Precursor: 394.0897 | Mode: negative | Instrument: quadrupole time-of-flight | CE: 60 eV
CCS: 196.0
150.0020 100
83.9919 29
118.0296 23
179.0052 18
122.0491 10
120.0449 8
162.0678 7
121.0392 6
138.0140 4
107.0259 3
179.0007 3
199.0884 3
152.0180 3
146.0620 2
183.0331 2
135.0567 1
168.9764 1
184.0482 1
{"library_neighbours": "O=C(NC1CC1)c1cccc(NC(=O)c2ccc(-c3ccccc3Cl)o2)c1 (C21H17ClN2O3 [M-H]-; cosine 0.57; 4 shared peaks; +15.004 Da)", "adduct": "[M+HCOO]-", "candidate_formulas": "C12H15F3N5O2P (-0.1 ppm), C16H19N3O2S2 (-1.1 ppm), C8H21ClFN7OS2 (-1.9 ppm), C10H22Cl2FN5OS (+2.5 ppm), C12H25Cl2NO4S (+9.6 ppm); 98 CHNOPSFCl formulas within 10 ppm", "formula": "C16H19N3O2S2", "fragments": "179.0052 C8H5NO2S-, 150.0020 C7H4NOS-, 138.0140 C5H4N3S-, 83.9919 C3H2NS-", "groups": "urea; benzene ring; thiazole", "smiles": "CS(=O)c1ccc(CNC(=O)NC(c2nccs2)C2CC2)cc1"}
